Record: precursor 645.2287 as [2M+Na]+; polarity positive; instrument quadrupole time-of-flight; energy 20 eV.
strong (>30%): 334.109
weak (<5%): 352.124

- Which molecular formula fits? C16H14FN5O
